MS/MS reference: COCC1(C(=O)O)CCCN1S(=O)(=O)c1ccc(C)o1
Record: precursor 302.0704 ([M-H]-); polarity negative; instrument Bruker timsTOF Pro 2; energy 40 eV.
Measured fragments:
above 30% of base peak | 81.034; 144.997
5-30% | 80.027; 63.962; 146.027; 64.971
below 5% | 82.065; 134.060; 160.008; 134.063
CCS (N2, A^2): 163.6
